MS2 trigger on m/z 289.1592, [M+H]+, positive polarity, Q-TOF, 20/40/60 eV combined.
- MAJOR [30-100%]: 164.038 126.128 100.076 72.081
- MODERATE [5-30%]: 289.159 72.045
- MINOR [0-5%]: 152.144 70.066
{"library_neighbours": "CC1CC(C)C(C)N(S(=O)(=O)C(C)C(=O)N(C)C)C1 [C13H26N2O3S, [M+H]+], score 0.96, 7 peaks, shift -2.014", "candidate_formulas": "C18H21FO2 (-2.2 ppm), C13H24N2O3S (+4.0 ppm), C14H17FN6 (+7.1 ppm), C10H20N6O4 (-9.3 ppm), C18H24OS (-9.9 ppm); 20 CHNOPSFCl formulas within 10 ppm", "formula": "C13H24N2O3S", "fragments": "164.038 C5H10NO3S+; 126.128 C8H16N+; 100.076 C5H10NO+; 72.081 C4H10N+; 72.045 C3H6NO+", "smiles": "CC(C(=O)N(C)C)S(=O)(=O)N1CCC(CC2CC2)C1"}
